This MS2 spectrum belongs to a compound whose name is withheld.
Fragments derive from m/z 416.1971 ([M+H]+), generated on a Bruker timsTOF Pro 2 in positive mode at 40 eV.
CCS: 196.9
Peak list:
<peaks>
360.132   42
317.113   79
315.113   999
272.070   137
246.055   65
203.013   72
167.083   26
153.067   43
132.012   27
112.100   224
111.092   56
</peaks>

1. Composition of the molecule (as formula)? C17H29N5O5S
2. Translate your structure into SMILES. S(=O)(=O)(c1cn(C)c(=O)n(C)c1=O)N1CCCN(CC(=O)NC(C)(C)C)CC1
